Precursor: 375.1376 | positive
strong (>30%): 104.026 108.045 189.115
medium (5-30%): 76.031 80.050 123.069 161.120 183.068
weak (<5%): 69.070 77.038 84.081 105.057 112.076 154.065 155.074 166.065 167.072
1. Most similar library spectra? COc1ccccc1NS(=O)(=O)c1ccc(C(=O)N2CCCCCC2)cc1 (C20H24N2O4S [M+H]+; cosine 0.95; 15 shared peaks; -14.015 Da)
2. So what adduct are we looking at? [M+H]+
3. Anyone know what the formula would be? C19H22N2O4S
4. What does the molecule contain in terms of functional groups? amide, methoxy, aniline nitrogen, sulfonamide, benzene ring, piperidine
5. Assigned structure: COc1ccccc1NS(=O)(=O)c1ccc(C(=O)N2CCCCC2)cc1
6. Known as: N-(2-methoxyphenyl)-4-(piperidine-1-carbonyl)benzene-1-sulfonamide
7. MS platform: Bruker timsTOF Pro 2
8. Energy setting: 60 eV
9. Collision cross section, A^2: 191.8
